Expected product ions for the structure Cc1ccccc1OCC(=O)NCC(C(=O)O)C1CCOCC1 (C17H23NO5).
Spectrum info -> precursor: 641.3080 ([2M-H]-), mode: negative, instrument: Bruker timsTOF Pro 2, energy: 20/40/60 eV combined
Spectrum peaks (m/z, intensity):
++ (5–30 %): m/z 106.0662 [C7H8N-] 164.0717 [C9H10NO2-]
+++ (> 30 %): m/z 320.1518 [C17H22NO5-]
Collision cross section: 247.9
